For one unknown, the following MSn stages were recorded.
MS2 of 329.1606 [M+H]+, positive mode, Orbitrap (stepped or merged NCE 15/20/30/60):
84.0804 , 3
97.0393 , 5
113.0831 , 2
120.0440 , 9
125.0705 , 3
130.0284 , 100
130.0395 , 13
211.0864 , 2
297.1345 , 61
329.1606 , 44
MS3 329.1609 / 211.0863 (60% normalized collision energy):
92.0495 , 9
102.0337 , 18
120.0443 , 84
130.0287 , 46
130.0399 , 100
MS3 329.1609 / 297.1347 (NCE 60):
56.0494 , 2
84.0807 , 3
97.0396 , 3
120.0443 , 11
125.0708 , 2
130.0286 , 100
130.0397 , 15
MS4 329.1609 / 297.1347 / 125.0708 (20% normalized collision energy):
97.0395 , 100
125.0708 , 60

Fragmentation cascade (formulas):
C17H21N4O3+, minus C4H10N2O2 gives C13H11N2O+
C17H21N4O3+, minus CH4O gives C16H17N4O2+, minus C10H8N2O gives C6H9N2O+
Q: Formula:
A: C17H20N4O3
Q: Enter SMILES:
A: COCCN1C(=O)NC2CN(C(=O)c3cccc(C#N)c3)CCC21
